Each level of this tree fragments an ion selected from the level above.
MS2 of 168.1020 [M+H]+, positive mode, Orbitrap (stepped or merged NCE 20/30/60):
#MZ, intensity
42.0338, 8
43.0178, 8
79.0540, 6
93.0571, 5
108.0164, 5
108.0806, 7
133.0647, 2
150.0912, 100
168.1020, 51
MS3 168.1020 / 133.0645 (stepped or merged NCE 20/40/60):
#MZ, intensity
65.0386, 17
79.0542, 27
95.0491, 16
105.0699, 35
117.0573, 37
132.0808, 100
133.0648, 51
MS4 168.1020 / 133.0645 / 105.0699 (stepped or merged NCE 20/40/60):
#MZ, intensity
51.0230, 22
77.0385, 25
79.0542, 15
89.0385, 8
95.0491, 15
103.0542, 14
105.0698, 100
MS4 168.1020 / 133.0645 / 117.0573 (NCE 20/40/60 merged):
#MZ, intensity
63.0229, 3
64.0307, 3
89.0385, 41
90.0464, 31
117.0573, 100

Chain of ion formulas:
C9H14NO2+, minus H5NO gives C9H9O+, minus CO gives C8H9+
1. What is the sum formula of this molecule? C9H13NO2
2. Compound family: Organoheterocyclic compounds > Pyridines and derivatives > Hydropyridines
3. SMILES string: CC(=O)C1=C(C)NC(C)CC1=O
4. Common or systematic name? (2R)-5-acetyl-2,6-dimethyl-2,3-dihydro-1H-pyridin-4-one
